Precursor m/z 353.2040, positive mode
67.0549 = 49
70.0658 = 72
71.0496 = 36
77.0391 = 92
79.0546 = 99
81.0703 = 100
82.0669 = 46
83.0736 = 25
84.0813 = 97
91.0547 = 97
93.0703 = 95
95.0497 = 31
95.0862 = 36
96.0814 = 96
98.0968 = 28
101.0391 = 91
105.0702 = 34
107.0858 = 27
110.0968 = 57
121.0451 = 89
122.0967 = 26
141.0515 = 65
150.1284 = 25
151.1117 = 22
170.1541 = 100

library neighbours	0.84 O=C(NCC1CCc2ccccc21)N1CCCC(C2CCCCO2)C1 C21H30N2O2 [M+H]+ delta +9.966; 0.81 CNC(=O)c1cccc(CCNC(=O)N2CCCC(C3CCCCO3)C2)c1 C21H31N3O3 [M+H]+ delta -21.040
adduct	[M+H]+
formula	C19H26F2N2O2
diagnostic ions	91.0547 = benzyl/tropylium, 84.0813 = tetrahydropyridinium (piperidine type), 77.0391 = phenyl
groups	urea; benzene ring; piperidine; aryl fluoride
smiles	O=C(NCCc1cc(F)ccc1F)N1CCCC(C2CCCCO2)C1
instrument	Bruker timsTOF Pro 2
collision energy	60 eV
ccs	175.3
